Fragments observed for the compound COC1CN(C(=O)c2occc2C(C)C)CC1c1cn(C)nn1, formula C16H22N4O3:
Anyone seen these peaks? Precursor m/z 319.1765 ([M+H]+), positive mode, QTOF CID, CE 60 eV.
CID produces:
# m/e  intensity
77.039  284
79.055  430
81.035  102
81.071  308
91.055  642
94.042  103
94.066  212
107.050  78
109.029  999
109.066  235
119.050  161
137.061  203
